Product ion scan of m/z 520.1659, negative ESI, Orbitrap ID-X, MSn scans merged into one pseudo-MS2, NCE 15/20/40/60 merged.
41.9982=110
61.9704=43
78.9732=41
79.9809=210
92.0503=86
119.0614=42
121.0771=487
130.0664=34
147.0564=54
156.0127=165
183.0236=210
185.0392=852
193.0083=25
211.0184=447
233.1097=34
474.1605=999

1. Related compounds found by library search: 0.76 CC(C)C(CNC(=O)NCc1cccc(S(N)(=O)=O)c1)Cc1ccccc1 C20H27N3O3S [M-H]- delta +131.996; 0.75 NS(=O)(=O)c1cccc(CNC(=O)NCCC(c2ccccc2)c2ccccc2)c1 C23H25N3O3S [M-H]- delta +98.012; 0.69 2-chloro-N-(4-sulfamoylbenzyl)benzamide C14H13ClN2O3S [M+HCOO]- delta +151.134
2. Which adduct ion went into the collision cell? [M+HCOO]-
3. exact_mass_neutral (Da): 475.1678
4. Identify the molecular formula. C25H25N5O3S
5. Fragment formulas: 474.1605 C25H24N5O3S-; 211.0184 C8H7N2O3S-; 185.0392 C7H9N2O2S-; 183.0236 C7H7N2O2S-; 121.0771 C7H9N2-
6. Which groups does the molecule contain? sulfonamide; urea; benzene ring; pyrazole
7. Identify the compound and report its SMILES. NS(=O)(=O)c1cccc(CNC(=O)NCc2cn(Cc3ccccc3)nc2-c2ccccc2)c1
